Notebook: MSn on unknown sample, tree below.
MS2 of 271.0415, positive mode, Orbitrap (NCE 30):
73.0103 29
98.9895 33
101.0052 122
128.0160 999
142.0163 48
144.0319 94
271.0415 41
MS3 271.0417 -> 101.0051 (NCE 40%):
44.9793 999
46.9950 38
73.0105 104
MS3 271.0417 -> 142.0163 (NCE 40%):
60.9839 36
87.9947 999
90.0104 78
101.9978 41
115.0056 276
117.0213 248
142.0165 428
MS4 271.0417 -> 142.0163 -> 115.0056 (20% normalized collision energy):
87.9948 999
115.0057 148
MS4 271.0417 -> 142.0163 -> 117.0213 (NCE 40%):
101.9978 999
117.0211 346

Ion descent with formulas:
C10H12ClN4OS+ -(C5H7NOS)-> C5H5ClN3+ -(CHN)-> C4H4ClN2+
Question: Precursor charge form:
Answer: [M+H]+
Question: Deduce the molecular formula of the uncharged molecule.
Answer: C10H11ClN4OS
Question: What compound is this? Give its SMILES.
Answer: n1scc(CN(C)c2ncncc2Cl)c1OC
